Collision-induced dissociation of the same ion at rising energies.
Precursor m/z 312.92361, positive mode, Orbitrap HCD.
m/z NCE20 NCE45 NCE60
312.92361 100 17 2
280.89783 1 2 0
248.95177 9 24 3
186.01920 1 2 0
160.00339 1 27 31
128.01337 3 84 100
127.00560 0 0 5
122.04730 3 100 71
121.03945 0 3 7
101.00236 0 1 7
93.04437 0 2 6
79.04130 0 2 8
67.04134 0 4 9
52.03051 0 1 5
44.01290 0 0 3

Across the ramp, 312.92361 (C7H7ClIN2O2+) is the base peak at the low end and 128.01337 (C5H5ClN2+) at the high end.
Q: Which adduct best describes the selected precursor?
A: [M+H]+
Q: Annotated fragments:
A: 248.95177 C6H6IN2O+, 128.01337 C5H5ClN2+, 122.04730 C6H6N2O+
Q: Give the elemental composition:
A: C7H6ClIN2O2
Q: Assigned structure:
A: COC(=O)c1cc(N)nc(Cl)c1I
